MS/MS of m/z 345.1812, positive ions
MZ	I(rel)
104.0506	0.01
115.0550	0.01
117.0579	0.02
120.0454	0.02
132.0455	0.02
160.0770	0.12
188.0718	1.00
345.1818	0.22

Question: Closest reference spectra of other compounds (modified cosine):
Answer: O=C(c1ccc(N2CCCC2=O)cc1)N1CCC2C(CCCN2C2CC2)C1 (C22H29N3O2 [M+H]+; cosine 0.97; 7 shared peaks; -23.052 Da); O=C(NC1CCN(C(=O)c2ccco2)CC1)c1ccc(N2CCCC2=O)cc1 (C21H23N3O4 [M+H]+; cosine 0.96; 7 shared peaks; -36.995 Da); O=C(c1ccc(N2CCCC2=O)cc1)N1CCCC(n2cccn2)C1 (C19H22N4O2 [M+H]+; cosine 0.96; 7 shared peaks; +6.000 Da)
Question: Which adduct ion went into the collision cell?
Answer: [M+H]+
Question: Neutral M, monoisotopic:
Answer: 344.1736
Question: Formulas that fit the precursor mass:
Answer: C19H24N2O4 (+0.9 ppm), C17H26F2N2OS (+1.5 ppm), C16H25FN2O5 (-2.4 ppm); 51 CHNOPSFCl formulas within 10 ppm
Question: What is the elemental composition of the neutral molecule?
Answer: C19H24N2O4
Question: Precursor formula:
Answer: C19H25N2O4+
Question: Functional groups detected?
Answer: carboxylic acid; amide; lactam; benzene ring; piperidine
Question: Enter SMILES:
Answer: C(CC1CCCN(C(=O)c2ccc(N3CCCC3=O)cc2)C1)C(=O)O
Question: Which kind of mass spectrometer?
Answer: Bruker timsTOF Pro 2
Question: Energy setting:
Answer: stepped 20/40/60 eV
Question: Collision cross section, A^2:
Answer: 186.4
